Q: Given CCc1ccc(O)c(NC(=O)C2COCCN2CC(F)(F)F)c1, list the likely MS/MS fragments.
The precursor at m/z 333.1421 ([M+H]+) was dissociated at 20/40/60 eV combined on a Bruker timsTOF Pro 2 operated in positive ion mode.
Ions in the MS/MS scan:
92.0310	4	C3H4F2N+
110.0214	3	C3H3F3N+
112.0372	9	C3H5F3N+
138.0529	6	C5H7F3N+
140.0686	11	C5H9F3N+
150.0532	2	C6H7F3N+
168.0637	100	C6H9F3NO+
